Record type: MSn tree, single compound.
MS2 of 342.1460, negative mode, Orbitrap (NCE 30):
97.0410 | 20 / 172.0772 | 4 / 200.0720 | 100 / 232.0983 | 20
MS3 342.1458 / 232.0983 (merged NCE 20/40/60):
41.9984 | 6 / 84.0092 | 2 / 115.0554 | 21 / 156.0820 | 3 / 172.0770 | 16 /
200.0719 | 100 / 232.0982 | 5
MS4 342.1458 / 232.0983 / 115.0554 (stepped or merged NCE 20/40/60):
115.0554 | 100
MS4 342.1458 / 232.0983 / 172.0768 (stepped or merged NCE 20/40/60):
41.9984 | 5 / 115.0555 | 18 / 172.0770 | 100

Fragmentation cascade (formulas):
C18H20N3O4-, minus C5H6N2O gives C13H14NO3-, minus C4H7NO3 gives C9H7-
C18H20N3O4-, minus C5H6N2O gives C13H14NO3-, minus C2H4O2 gives C11H10NO-
1. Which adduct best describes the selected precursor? [M-H]-
2. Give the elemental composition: C18H21N3O4
3. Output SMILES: C1c2ccccc2CC1C(=O)NC(Cc1c[nH]n(C)c1=O)C(=O)OC
